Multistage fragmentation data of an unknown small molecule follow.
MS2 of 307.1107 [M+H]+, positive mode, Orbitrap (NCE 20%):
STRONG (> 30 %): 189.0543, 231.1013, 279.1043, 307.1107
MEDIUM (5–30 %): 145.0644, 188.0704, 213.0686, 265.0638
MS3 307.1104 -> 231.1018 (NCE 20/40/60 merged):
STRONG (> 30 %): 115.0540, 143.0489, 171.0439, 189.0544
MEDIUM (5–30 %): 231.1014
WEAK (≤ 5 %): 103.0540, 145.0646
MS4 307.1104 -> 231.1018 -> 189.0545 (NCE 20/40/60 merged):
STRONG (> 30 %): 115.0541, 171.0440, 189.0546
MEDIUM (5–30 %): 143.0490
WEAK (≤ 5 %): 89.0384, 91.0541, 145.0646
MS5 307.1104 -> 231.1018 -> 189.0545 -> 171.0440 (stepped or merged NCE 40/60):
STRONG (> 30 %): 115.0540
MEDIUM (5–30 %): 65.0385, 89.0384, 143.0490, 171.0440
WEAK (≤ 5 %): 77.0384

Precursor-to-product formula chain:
C15H19N2O3S+ -(CH4N2S)-> C14H15O3+ -(C3H6)-> C11H9O3+ -(H2O)-> C11H7O2+
{"formula": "C15H18N2O3S", "smiles": "CC(C)OC(=O)C1C2NC(=S)NC1(C)Oc1ccccc12"}
